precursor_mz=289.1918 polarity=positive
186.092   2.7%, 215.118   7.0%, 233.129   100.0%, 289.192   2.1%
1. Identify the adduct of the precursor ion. [M+H]+
2. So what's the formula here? C17H24N2O2
3. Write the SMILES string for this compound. CC(C)(C)OC(=O)C12CNCC1CN(c1ccccc1)C2
4. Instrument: Orbitrap ID-X
5. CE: 20% (normalized)
